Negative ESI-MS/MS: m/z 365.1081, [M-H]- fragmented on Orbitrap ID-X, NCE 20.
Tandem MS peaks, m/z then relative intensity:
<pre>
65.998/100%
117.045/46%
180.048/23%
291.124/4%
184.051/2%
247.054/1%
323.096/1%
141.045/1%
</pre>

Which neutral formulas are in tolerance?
C12H23F4N2O2PS (-0.1 ppm), C19H18N4O2S (+0.9 ppm), C9H22ClF2N6O3P (+1.7 ppm), C14H19ClN8S (+3.2 ppm); 60 CHNOPSFCl formulas within 5 ppm
Predicted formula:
C19H18N4O2S
MS2 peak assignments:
180.048 C9H10NOS-
Detected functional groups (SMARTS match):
amide, thioether, benzene ring, pyrimidine
Structure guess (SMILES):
Cc1ccc(NC(=O)CSc2nc(=O)cc(N)n2-c2ccccc2)cc1
